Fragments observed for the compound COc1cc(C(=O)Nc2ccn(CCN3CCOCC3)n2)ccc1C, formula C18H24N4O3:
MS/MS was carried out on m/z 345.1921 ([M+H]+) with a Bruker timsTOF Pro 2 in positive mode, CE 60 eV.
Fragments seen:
m/z:68.049 | y:0.03
m/z:70.065 | y:0.34
m/z:84.081 | y:0.22
m/z:86.097 | y:0.07
m/z:91.054 | y:0.03
m/z:114.092 | y:1.00
Collision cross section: 185.4
